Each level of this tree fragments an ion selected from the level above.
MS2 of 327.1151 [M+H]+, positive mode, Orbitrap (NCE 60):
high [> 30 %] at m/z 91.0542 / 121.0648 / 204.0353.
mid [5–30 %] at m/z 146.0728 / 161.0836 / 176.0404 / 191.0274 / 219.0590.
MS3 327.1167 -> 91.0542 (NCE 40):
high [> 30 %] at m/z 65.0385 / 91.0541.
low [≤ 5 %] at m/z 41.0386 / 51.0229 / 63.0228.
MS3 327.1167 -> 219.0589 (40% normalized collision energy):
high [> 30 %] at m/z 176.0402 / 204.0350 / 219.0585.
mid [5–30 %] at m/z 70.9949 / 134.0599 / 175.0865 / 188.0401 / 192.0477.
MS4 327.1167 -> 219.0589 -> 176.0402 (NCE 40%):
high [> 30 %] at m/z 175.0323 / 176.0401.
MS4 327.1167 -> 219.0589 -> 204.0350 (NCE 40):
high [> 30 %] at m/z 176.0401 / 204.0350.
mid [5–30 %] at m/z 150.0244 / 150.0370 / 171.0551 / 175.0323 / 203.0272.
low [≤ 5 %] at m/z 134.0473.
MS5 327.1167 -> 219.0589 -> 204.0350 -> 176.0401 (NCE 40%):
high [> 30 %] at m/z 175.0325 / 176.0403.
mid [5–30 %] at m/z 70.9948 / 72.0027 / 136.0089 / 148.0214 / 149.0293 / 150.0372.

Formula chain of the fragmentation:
C18H19N2O2S+ -(C11H12N2O2S)-> C7H7+
C18H19N2O2S+ -(C7H8O)-> C11H11N2OS+ -(C2H3O)-> C9H8N2S+
C18H19N2O2S+ -(C7H8O)-> C11H11N2OS+ -(CH3)-> C10H8N2OS+ -(CO)-> C9H8N2S+
What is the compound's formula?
C18H18N2O2S
Any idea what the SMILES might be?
COc1ccc(Nc2nc(Cc3cccc(OC)c3)cs2)cc1
